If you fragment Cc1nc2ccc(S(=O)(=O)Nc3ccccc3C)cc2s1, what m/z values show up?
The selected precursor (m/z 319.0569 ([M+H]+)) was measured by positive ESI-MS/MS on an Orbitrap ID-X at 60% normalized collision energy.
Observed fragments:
n	Product m/z	Intensity
1	106.065	11
2	107.073	29
3	148.021	2
4	149.029	100
5	181.019	26
